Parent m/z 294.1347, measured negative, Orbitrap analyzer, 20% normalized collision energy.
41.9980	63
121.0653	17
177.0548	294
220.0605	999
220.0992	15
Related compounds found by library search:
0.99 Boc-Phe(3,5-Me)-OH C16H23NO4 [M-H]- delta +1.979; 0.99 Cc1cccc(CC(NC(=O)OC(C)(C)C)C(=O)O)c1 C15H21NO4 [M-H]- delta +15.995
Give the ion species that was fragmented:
[M-H]-
Anyone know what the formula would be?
C15H21NO5
Precursor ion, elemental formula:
C15H20NO5-
Major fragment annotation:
220.0605 C11H10NO4-, 41.9980 CNO-
Which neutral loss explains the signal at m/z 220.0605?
C4H10O
What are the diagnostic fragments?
41.9980 = cyanate
Class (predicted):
Organic acids and derivatives / Carboxylic acids and derivatives
Any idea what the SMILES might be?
c1(CC(NC(=O)OC(C)(C)C)C(=O)O)cccc(OC)c1
What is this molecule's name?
Boc-3-Methoxy-L-Phenylalanine
